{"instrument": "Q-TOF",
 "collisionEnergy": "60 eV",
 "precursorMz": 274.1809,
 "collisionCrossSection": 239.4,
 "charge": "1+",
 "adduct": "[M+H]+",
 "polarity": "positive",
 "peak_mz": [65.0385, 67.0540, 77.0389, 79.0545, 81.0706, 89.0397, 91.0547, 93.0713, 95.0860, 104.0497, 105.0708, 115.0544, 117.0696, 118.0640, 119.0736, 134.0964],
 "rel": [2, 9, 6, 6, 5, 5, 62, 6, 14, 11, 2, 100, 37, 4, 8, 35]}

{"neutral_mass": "273.1729", "formula": "C17H23NO2", "groups": "amide, alcohol, benzene ring", "smiles": "O=C(CC1(O)CCCCC1)NC1(c2ccccc2)CC1"}
